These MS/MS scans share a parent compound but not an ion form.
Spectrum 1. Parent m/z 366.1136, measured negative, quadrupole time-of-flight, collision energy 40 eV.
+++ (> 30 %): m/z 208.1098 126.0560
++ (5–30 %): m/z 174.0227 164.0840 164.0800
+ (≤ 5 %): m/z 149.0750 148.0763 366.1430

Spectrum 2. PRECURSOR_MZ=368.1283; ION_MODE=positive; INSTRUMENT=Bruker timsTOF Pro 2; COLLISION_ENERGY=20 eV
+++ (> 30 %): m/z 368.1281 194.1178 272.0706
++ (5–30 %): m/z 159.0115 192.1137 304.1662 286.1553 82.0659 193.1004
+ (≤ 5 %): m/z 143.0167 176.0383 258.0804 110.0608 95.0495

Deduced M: 367.1209 from 366.1136 as [M-H]-, 367.1210 from 368.1283 as [M+H]+.
1. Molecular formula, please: C16H21N3O5S
2. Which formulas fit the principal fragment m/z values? from the [M-H]- precursor, 208.1098 C10H14N3O2-; 174.0227 C6H8NO3S-; 164.0840 C8H10N3O-; 148.0763 C9H10NO-
3. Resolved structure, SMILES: Cc1cc(S(=O)(=O)NCC2CCC(c3nc(C4CC4)no3)O2)c(C)o1
